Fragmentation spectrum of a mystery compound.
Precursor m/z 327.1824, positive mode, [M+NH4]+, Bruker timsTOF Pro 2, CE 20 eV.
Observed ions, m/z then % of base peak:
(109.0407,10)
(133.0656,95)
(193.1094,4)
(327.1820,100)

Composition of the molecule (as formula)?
C18H19N3O2
What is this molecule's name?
3-[4-(1,3-dimethyl-1H-pyrrole-2-carbonyl)morpholin-2-yl]benzonitrile
2D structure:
C1C(c2cccc(C#N)c2)OCCN1C(=O)c1c(C)ccn1C
